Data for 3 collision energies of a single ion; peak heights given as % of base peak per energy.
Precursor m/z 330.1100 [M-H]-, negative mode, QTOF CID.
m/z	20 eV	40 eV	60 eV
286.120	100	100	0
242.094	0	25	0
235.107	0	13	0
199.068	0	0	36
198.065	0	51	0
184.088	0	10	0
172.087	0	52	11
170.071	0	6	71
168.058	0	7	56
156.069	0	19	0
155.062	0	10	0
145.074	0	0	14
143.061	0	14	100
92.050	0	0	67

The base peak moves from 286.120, C15H16N3O3-, at the lowest energy to 143.061, C9H7N2-, at the highest.
Question: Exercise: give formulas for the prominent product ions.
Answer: 286.120 C15H16N3O3-, 242.094 C13H12N3O2-, 198.065 C11H8N3O-, 172.087 C10H10N3-, 170.071 C10H8N3-, 168.058 C10H6N3-, 145.074 C6H11NO3-, 143.061 C9H7N2-
Question: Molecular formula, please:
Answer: C16H17N3O5
Question: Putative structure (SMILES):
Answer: O=C(O)c1ccn(-c2cccc(CNC(=O)C3COCCO3)c2)n1
